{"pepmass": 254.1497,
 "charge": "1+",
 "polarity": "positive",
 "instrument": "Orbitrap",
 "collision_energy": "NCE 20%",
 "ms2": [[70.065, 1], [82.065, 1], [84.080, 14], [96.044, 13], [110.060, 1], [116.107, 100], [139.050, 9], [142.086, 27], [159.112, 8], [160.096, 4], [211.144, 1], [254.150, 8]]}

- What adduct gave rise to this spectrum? [M+H]+
- Computed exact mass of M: 253.1426
- Assign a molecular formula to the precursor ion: C12H20N3O3+
- Major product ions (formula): 142.086 C7H12NO2+; 116.107 C6H14NO+; 84.080 C5H10N+
- The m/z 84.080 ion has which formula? C5H10N+
- What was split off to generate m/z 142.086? C5H8N2O
- List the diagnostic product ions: 84.080 = tetrahydropyridinium (piperidine type)
- Determine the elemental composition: C12H19N3O3
- Calc. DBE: 5
- What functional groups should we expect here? methoxy; urea; piperidine
- Output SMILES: COC1CCCN(C(=O)NCc2ncoc2C)C1
